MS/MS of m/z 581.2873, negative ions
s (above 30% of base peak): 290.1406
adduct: [2M-H]-
formula: C16H21NO4
rdbe: 7
instrument: Bruker timsTOF Pro 2
collision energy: 20 eV
ccs: 244.1
